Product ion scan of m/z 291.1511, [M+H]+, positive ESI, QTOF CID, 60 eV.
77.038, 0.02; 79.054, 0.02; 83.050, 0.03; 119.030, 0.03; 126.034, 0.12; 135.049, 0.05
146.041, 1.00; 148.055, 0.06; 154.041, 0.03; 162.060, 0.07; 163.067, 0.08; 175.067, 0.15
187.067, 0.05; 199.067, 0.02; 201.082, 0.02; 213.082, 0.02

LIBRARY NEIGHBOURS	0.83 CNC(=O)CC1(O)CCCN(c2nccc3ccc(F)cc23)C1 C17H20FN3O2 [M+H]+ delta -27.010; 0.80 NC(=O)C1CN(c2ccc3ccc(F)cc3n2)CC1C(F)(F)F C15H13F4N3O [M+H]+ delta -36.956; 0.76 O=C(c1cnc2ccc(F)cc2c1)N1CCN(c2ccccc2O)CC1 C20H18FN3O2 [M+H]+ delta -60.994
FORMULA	C16H19FN2O2
FRAGMENTS	175.067 C10H8FN2+; 163.067 C9H8FN2+; 162.060 C9H7FN2+; 146.041 C9H5FN+; 126.034 C9H4N+
DIAGNOSTIC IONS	77.038 = phenyl
GROUPS	alcohol, benzene ring, pyridine, aryl fluoride
NAME	2-[(7-fluoroquinolin-2-yl)amino]-1-(oxan-4-yl)ethan-1-ol
SMILES	OC(CNc1ccc2ccc(F)cc2n1)C1CCOCC1
